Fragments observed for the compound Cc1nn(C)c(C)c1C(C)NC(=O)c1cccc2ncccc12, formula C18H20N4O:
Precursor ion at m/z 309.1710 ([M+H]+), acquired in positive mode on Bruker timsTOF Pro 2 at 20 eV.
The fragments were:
111.093 7 C6H11N2+
137.108 100 C8H13N2+
156.045 8 C10H6NO+
173.072 44 C10H9N2O+
199.087 3 C12H11N2O+
309.171 78 C18H21N4O+
Collision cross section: 180.7
